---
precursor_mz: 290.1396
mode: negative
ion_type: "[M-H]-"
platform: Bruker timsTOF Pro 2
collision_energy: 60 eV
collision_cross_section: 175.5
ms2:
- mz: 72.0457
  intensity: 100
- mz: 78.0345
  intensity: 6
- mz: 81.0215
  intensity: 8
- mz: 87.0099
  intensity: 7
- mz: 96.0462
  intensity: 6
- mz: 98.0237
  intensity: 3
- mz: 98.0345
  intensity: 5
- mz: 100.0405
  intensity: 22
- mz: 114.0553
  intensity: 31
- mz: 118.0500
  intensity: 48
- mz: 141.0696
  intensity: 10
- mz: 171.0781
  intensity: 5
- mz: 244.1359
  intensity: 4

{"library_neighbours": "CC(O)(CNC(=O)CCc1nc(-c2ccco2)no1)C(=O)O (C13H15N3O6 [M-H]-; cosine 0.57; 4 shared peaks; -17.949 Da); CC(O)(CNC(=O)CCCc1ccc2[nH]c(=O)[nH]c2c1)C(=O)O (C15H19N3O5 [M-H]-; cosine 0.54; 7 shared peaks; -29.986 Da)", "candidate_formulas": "C14H23F2NOS (+0.1 ppm), C16H21NO4 (-0.6 ppm), C11H21F4NO3 (+3.8 ppm), C17H17N5 (-5.2 ppm), C12H17N7O2 (+8.6 ppm); 16 CHNOPSFCl formulas within 10 ppm", "formula": "C16H21NO4", "smiles": "CC(O)(CNC(=O)CC1CCc2ccccc2C1)C(=O)O"}
